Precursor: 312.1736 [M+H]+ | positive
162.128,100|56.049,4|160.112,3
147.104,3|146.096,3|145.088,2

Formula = C15H25N3O2S
Fragments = 162.128 C11H16N+, 160.112 C11H14N+, 56.049 C3H6N+
Smiles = Cc1cc(C)c(N2CCN(S(=O)(=O)N(C)C)CC2)c(C)c1
Instrument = Orbitrap ID-X
Collision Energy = 60% (normalized)
